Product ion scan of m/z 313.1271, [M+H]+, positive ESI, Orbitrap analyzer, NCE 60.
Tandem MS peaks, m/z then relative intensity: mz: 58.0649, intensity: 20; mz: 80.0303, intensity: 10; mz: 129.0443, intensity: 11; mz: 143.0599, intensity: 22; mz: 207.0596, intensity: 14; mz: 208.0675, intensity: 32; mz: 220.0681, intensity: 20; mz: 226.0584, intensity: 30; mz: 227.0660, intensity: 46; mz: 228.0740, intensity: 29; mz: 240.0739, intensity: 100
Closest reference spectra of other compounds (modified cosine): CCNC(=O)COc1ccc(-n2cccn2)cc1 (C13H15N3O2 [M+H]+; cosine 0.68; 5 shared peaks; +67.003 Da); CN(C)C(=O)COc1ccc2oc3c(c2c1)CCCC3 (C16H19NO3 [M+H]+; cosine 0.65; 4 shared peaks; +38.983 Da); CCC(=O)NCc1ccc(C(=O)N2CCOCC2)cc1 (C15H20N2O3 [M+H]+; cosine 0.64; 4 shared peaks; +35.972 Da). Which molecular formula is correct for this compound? C14H15F3N4O. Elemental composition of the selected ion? C14H16F3N4O+. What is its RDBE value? 8. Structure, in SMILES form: c12ccccc1nc(C(F)(F)F)nc2N(C)CC(=O)NCC.
